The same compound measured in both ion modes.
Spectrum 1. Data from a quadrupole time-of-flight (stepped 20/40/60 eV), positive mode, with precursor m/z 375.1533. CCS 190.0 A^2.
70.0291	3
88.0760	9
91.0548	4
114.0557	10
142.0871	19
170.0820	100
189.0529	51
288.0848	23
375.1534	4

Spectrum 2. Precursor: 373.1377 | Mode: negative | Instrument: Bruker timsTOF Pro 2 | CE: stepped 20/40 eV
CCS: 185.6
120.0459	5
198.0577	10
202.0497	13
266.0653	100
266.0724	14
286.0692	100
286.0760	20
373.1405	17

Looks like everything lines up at 374.1460 from 375.1533 as [M+H]+, 374.1450 from 373.1377 as [M-H]- neutral.
State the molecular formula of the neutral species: C17H21F3N2O4
What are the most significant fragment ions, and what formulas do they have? from the [M-H]- precursor, 286.0692 C13H11F3NO3-, 202.0497 C9H7F3NO-, 120.0459 C7H6NO-
Structure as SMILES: O=C(CCC(=O)N1CCOCC1)NCc1cccc(OCC(F)(F)F)c1
